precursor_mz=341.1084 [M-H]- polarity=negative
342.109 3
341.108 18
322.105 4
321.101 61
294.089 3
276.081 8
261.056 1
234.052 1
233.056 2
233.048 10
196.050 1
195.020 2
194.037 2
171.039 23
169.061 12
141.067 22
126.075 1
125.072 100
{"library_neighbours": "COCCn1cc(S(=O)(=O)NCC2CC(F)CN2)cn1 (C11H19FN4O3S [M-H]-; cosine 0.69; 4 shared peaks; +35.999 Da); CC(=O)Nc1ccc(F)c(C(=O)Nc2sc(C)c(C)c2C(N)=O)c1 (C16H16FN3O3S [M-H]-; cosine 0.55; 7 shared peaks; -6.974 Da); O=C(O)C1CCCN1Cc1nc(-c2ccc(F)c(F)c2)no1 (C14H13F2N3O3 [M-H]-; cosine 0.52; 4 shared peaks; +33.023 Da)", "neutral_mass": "342.1146", "candidate_formulas": "C16H20ClFN2O3 (+3.0 ppm), C16H22O6S (+5.7 ppm), C9H17ClF2N8O2 (+7.5 ppm); 78 CHNOPSFCl formulas within 10 ppm", "formula": "C16H20ClFN2O3", "fragments": "321.101 C16H18ClN2O3-, 171.039 C9H9ClF-, 169.061 C7H9N2O3-, 141.067 C6H9N2O2-, 125.072 C6H9N2O-", "smiles": "CC(C)(C(=O)N1CCCC(O)(C(N)=O)C1)c1ccc(Cl)cc1F", "instrument": "Bruker timsTOF Pro 2", "collision_energy": "20 eV", "ccs": "176.5"}
